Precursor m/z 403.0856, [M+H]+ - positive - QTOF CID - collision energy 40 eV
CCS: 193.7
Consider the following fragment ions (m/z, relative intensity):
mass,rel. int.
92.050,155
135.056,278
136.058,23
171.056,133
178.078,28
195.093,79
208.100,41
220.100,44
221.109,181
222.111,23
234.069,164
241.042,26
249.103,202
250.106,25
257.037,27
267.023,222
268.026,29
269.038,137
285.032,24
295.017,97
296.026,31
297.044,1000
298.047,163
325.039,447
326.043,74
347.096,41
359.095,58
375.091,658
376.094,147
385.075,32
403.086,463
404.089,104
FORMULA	C23H15ClN2O3
SMILES	c1cccc(C2c3c(oc4ccc(Cl)cc4c3=O)C(=O)N2c2cc(C)ccn2)c1
